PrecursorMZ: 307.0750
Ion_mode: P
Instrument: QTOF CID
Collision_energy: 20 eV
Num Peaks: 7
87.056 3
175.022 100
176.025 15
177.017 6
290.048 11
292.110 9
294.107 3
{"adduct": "[M+H]+", "neutral_mass": "306.0674", "formula": "C14H14N2O4S", "smiles": "Cc1c(C(=O)NC(CC(N)=O)C(=O)O)sc2ccccc12"}
